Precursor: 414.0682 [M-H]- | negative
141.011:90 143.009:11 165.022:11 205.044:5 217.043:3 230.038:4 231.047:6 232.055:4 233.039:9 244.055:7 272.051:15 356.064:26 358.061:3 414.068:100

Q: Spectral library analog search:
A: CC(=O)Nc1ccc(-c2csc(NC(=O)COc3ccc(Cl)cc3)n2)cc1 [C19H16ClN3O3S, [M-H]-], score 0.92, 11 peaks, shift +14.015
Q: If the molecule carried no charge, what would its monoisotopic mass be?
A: 415.0757
Q: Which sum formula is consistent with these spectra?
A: C20H18ClN3O3S
Q: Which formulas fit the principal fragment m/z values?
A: 356.064 C18H15ClN3OS-; 272.051 C13H10N3O2S-; 141.011 C7H6ClO-
Q: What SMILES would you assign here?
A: CC(=O)Nc1ccc(-c2csc(NC(=O)COc3cc(C)ccc3Cl)n2)cc1
Q: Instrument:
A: Bruker timsTOF Pro 2
Q: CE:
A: stepped 20/40/60 eV
Q: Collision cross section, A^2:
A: 209.6
